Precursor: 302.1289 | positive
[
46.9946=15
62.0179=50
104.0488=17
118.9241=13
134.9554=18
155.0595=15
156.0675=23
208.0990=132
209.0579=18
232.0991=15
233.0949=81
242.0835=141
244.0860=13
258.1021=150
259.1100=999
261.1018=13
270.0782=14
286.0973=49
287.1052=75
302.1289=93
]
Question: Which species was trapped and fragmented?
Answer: [M+H]+
Question: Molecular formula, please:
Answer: C19H15N3O
Question: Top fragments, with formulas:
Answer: 287.1052 C18H13N3O+; 286.0973 C18H12N3O+; 258.1021 C17H12N3+; 242.0835 C17H10N2+
Question: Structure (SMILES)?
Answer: COc1cccc(-c2cc(-c3ccccc3)nc(N)c2C#N)c1
Question: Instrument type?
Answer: Orbitrap ID-X
Question: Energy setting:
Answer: NCE 60
